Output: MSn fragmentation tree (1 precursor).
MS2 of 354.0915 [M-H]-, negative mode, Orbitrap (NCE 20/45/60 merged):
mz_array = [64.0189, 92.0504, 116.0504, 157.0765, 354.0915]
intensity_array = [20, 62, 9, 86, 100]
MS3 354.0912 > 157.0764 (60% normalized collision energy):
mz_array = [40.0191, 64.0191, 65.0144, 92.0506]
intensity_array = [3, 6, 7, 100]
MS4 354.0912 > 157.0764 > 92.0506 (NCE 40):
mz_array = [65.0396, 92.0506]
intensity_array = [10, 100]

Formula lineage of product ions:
C18H16N3O3S- -(C8H7NO3S)-> C10H9N2-
Question: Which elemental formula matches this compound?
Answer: C18H17N3O3S
Question: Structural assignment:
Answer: Cc1ccc(S(=O)(=O)NC(=O)c2cc(C)n(-c3ccccc3)n2)cc1
